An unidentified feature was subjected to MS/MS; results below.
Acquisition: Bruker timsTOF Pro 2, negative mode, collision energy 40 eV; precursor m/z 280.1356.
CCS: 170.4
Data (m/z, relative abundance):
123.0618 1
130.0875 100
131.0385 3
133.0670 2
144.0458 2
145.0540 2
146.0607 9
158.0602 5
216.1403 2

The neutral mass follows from [M-H]- as 280.1356 + 1.0073 = 281.1429 Da.
Within 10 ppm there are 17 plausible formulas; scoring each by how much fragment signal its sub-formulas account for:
C15H20FNO3 +0.6 ppm, 100%
C8H20FN7OS -1.9 ppm, 100%
C8H17F2N7O2 +6.0 ppm, 100%
Tied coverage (C15H20FNO3 / C8H17F2N7O2). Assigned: C15H20FNO3 | +0.6 ppm | RDBE 6
Assigned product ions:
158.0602 C10H8NO-, loss of C5H11FO2
146.0607 C9H8NO-, loss of C6H11FO2
130.0875 C6H12NO2-, loss of C9H7FO
Possible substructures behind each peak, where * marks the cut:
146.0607 *NC(=O)C(C)c1ccccc1*
130.0875 *NC(C(=O)O)C(C)CC
We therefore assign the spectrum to CCC(C)C(NC(=O)C(C)c1ccccc1F)C(=O)O, a compound of formula C15H20FNO3.
